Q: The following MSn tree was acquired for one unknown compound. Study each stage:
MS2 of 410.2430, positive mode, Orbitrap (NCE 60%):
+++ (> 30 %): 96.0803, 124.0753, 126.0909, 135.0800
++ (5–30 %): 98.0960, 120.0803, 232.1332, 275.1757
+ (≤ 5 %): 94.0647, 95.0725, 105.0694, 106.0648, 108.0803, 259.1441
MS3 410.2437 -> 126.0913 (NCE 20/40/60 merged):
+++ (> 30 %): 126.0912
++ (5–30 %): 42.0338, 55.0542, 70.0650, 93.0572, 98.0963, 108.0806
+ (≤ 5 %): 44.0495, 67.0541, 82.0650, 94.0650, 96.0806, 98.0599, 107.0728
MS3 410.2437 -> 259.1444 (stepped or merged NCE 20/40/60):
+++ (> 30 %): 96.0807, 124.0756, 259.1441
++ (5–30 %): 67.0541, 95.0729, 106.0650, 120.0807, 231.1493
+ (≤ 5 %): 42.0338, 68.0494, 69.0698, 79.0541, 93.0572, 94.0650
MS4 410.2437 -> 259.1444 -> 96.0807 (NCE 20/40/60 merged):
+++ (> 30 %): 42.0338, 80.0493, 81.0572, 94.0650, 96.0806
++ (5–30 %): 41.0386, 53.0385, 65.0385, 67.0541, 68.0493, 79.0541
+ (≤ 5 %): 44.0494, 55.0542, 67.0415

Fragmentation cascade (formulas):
C24H32N3O3+ -(C17H20N2O2)-> C7H12NO+
C24H32N3O3+ -(C9H13NO)-> C15H19N2O2+ -(C9H9NO2)-> C6H10N+
adduct	[M+H]+
formula	C24H31N3O3
smiles	COc1ccc(CCNC(=O)C2CCN(CC(=O)Nc3ccc(C)cc3)CC2)cc1
